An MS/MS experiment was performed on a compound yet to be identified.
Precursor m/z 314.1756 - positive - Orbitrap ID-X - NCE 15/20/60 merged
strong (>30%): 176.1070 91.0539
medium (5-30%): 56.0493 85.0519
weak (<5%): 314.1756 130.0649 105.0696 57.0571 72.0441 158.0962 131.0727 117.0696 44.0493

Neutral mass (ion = [M+H]+): 314.1756 - 1.0073 = 313.1683 Da.
Exam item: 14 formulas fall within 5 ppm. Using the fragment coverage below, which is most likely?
C12H23N7OS -0.5 ppm, 100%
C19H23NO3 +1.7 ppm, 100%
C16H24FNO4 -2.0 ppm, 98%
C14H24ClN5O +4.4 ppm, 98%
C13H24N5O2P +5.0 ppm, 100%
Coverage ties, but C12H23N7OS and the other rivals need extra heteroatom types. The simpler C19H23NO3 is right (+1.7 ppm; RDBE 9).
Product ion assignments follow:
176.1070 C11H14NO+, loss of C8H10O2
91.0539 C7H7+, loss of C12H17NO3; benzyl/tropylium
85.0519 C4H7NO+, loss of C15H17O2
56.0493 C3H6N+, loss of C16H18O3
Give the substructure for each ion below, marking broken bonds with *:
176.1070 *C(c1ccccc1)C1CNCCO1
91.0539 *C(*)c1ccccc1
85.0519 *C1CNCCO1
56.0493 *CCNC*
What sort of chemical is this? Phenol ethers
Conclusion: Reboxetine, C19H23NO3, CCOc1ccccc1OC(c1ccccc1)C1CNCCO1.
